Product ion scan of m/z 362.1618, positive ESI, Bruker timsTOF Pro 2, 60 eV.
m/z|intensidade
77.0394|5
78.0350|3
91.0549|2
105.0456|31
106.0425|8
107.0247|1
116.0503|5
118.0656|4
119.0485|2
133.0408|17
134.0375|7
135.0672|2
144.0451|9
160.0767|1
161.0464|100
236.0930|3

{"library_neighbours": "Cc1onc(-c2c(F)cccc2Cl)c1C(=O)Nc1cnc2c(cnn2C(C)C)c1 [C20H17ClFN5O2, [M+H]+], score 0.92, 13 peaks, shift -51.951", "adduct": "[M+H]+", "formula": "C20H19N5O2", "fragments": "161.0464 C7H5N4O+, 144.0451 C9H6NO+, 116.0503 C8H6N+", "groups": "amide, benzene ring, pyridine, pyrazole", "smiles": "Cc1onc(-c2ccccc2)c1C(=O)Nc1cnc2c(cnn2C(C)C)c1"}
